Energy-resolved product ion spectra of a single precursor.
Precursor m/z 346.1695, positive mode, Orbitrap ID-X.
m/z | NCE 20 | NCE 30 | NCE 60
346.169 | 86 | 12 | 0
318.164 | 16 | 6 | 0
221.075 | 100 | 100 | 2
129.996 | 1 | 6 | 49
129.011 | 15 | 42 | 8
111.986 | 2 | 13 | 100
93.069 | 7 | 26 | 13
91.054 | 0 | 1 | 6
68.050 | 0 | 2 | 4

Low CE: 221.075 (C11H13N2OS+) most intense. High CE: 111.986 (C4H2NOS+) most intense.
- Precursor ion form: [M+H]+
- Which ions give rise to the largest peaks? 221.075 C11H13N2OS+, 129.011 C4H5N2OS+, 111.986 C4H2NOS+, 93.069 C7H9+
- Elemental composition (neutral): C17H23N5OS
- Annotated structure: n1nn(C2CC3CCC(C2)N3C(=O)c2cscn2)cc1C(C)(C)C
